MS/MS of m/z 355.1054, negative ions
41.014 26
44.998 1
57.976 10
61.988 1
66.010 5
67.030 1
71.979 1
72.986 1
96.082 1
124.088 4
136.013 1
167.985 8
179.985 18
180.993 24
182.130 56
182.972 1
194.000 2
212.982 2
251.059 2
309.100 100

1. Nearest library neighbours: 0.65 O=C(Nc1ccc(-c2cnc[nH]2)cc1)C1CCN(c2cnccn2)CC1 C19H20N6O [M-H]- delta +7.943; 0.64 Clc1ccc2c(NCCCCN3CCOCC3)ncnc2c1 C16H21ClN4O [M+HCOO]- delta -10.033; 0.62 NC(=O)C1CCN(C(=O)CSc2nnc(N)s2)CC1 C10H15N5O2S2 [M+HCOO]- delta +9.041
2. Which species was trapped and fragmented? [M+HCOO]-
3. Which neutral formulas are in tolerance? C11H17F3N4OS (-1.0 ppm), C8H15F5N4O3 (+2.5 ppm), C15H19ClN2O3 (-3.9 ppm), C12H22O7S (-4.6 ppm); 23 CHNOPSFCl formulas within 5 ppm
4. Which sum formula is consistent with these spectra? C11H17F3N4OS
5. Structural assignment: CC1(C)CN(CCNc2nc(C(F)(F)F)ns2)CCO1
6. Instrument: Orbitrap ID-X, MSn scans merged into one pseudo-MS2
7. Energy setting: stepped or merged NCE 15/20/40/60
